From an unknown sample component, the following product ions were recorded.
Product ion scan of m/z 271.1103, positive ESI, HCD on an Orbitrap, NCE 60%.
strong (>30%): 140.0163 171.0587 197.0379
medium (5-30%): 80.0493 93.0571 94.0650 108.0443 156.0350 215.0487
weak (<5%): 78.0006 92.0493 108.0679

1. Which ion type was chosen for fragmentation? [M+H]+
2. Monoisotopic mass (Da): 270.1038
3. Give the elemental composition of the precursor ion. C12H19N2O3S+
4. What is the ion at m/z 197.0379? C8H9N2O2S+
5. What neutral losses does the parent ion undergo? C5H8O2 (C5H8O2 (Boc group as isobutene + CO2)) to 171.0587
6. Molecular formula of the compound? C12H18N2O3S
7. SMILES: CC(C)(C)OC(=O)Nc1ccc(S(C)(=N)=O)cc1
